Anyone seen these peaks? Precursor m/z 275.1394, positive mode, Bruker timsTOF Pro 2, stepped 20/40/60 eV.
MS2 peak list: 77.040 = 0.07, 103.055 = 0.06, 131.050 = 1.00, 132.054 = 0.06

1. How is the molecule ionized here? [M+H]+
2. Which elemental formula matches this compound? C15H18N2O3
3. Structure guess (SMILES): CC1OCCN(Cc2cc3ccccc3o2)C1C(N)=O
